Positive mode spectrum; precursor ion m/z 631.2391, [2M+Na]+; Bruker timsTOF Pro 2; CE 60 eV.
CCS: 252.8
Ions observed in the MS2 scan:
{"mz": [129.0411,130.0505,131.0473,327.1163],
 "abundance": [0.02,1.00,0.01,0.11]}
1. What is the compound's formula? C16H20N2O2S
2. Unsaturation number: 8
3. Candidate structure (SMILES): Cc1cccnc1NS(=O)(=O)c1c(C)c(C)cc(C)c1C
4. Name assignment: 2,3,5,6-tetramethyl-N-(3-methylpyridin-2-yl)benzene-1-sulfonamide
